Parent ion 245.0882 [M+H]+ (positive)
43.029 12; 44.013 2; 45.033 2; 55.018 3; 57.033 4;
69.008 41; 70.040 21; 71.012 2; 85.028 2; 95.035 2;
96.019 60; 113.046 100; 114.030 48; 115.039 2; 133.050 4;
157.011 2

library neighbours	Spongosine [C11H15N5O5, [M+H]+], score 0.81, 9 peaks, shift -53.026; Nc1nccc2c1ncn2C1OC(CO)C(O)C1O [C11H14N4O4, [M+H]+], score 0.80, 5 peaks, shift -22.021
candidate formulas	C8H12N4O5 (+0.6 ppm), C8H18ClFN2OS (-1.3 ppm), C11H17ClN2S (+3.4 ppm); 8 CHNOPSFCl formulas within 5 ppm
formula	C8H12N4O5
precursor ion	C8H13N4O5+
fragments	133.050 C5H9O4+, 113.046 C3H5N4O+, 96.019 C3H2N3O+, 70.040 C2H4N3+, 57.033 C3H5O+
class	Nucleosides, nucleotides, and analogues > Triazole ribonucleosides and ribonucleotides
smiles	C1(O)C(CO)OC(n2cnc(C(N)=O)n2)C1O
name	ribavirin
instrument	Orbitrap ID-X, MSn scans merged into one pseudo-MS2
collision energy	merged NCE 15/20/40/60
